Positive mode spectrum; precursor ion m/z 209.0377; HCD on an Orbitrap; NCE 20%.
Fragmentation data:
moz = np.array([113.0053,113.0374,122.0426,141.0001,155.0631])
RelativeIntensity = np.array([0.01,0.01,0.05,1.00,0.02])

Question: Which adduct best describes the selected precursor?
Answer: [M+H]+
Question: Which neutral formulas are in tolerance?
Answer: C8H10ClFO3 (+0.8 ppm), C9H8N2O2S (-1.1 ppm), C7H10FO4P (+1.7 ppm), C7H2F2N6 (-2.3 ppm), C6H6F2N2O4 (+4.1 ppm); 6 CHNOPSFCl formulas within 5 ppm
Question: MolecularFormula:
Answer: C9H8N2O2S
Question: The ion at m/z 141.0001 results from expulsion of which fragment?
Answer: C3H4N2
Question: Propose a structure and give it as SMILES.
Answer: O=C(O)c1ccc(Cn2cccn2)s1
